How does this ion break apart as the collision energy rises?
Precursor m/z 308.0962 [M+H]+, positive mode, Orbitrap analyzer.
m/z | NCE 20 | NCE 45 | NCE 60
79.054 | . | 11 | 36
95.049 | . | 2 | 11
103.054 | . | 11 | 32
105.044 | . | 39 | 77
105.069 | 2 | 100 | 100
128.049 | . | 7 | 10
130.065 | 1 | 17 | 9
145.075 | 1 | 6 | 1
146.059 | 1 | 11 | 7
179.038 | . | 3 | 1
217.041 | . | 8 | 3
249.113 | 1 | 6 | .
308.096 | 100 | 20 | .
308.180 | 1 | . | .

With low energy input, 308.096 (C16H14N5S+) is the prominent product ion; with high energy input, 105.069 (C8H9+) is.
1. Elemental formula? C16H13N5S
2. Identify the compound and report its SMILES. c1ccc(CCc2nn3c(-c4ccccn4)nnc3s2)cc1
